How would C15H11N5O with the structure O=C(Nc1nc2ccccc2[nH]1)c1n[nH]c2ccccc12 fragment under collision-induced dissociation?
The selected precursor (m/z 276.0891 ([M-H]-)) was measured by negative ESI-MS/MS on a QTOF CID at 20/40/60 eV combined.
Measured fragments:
m/z|Abund|ion
117.046|35|C7H5N2-
132.057|91|C7H6N3-
142.041|2|C8H4N3-
158.036|100|C8H4N3O-
233.084|9|
258.079|2|C15H8N5-
276.090|86|C15H10N5O-
Ion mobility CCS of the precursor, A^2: 161.8
